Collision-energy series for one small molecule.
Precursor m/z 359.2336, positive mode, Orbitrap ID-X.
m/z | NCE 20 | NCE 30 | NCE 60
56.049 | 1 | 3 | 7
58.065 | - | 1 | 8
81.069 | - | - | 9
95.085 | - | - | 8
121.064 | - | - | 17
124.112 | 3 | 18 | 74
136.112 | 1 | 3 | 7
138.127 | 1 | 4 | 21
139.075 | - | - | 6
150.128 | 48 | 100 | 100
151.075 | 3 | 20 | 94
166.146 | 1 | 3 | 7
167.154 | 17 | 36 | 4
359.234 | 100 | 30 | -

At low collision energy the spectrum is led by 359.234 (C21H31N2O3+); at high energy, 150.128 (C10H16N+) takes over.
{"adduct": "[M+H]+", "fragments": "167.154 C10H19N2+, 151.075 C9H11O2+, 150.128 C10H16N+, 138.127 C9H16N+, 124.112 C8H14N+, 121.064 C8H9O+", "formula": "C21H30N2O3", "smiles": "COc1ccc(CCC(=O)N2CC(N3CC4CCCC4C3)C2)c(OC)c1"}
